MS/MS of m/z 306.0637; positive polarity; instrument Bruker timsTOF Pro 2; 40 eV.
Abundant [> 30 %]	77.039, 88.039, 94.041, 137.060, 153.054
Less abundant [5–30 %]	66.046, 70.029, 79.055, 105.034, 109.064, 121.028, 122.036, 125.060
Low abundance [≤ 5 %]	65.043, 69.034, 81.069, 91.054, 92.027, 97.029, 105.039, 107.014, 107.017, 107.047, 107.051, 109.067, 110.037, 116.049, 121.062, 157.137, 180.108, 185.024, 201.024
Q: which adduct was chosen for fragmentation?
[M+H]+
Neutral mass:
305.0569
Best-fit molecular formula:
C11H15NO7S
Note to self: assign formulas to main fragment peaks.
137.060 C8H9O2+, 88.039 C3H6NO2+, 77.039 C6H5+
Substructure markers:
77.039 = phenyl
Common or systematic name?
2-(3,4-dimethoxybenzenesulfonamido)-3-hydroxypropanoic acid
Compound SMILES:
COc1ccc(S(=O)(=O)NC(CO)C(=O)O)cc1OC
